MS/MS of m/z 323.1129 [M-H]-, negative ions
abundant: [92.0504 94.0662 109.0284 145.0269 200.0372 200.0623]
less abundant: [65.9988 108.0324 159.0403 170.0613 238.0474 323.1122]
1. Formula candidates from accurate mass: C15H15F3N4O (+1.2 ppm), C12H21F5O2S (+6.0 ppm), C14H25FO3S2 (-8.4 ppm); 56 CHNOPSFCl formulas within 10 ppm
2. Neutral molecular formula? C15H15F3N4O
3. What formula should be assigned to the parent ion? C15H14F3N4O-
4. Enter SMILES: Cc1n[nH]nc1C(=O)N(Cc1ccccc1C(F)(F)F)C1CC1
5. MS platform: Bruker timsTOF Pro 2
6. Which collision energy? 40 eV
7. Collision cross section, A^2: 173.0
